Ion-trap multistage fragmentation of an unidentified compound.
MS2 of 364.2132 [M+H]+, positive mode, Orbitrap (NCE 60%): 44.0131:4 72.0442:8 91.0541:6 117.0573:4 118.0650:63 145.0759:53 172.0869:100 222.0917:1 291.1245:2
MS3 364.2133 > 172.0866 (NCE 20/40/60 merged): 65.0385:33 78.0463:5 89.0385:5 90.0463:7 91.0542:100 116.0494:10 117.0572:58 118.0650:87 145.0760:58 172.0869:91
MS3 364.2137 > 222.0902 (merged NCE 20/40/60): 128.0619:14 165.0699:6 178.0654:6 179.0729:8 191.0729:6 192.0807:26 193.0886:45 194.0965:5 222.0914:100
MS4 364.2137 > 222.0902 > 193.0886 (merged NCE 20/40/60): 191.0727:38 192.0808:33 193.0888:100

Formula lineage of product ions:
C21H26N5O+ -(C11H16N2O)-> C10H10N3+
C21H26N5O+ -(C6H14N4)-> C15H12NO+ -(CHO)-> C14H11N+
What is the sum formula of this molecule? C21H25N5O. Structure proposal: CCN(CC)C(=O)c1ccc(NCc2ccc(-n3cncn3)c(C)c2)cc1.
